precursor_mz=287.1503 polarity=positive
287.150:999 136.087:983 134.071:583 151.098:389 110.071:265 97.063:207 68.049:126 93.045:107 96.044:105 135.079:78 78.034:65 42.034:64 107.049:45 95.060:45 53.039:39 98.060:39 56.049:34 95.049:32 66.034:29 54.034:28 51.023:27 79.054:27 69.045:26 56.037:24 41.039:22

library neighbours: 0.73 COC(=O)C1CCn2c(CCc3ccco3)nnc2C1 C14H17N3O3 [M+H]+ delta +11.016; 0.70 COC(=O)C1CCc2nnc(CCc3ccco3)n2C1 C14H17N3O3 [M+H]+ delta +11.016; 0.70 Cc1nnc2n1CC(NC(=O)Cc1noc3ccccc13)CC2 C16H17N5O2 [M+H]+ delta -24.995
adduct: [M+H]+
formula: C15H18N4O2
fragments: 151.098 C7H11N4+, 136.087 C7H10N3+, 134.071 C7H8N3+
smiles: Cc1nc2n(n1)CC(NC(=O)COc1ccccc1)CC2
instrument: Orbitrap ID-X, MSn scans merged into one pseudo-MS2
collision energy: stepped or merged NCE 20/40/45/60
